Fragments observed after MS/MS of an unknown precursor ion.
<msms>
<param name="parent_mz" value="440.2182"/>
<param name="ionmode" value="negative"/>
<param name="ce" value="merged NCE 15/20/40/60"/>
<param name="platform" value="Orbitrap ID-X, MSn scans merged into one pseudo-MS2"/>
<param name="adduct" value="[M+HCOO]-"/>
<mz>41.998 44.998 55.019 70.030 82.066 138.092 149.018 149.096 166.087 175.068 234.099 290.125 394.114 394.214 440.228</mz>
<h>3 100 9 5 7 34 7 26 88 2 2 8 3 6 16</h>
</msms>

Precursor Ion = C24H30N3O5-
Diagnostic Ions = 41.998 = cyanate
Formula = C23H29N3O3
Smiles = C1(C(=O)N2CCc3cc(N4CC(C(=O)NC5CCCC5)CC4=O)ccc32)CCC1
